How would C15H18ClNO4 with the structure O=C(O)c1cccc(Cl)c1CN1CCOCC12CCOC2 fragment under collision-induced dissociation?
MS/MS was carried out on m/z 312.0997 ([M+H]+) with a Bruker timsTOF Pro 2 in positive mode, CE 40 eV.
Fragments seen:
[m/z:77.0390; I:4 | m/z:83.0493; I:10 | m/z:89.0388; I:3 | m/z:113.0155; I:3 | m/z:125.0157; I:5 | m/z:153.0107; I:4 | m/z:166.0060; I:2 | m/z:169.0055; I:100 | m/z:194.0374; I:17 | m/z:212.0476; I:3 | m/z:312.1005; I:2]
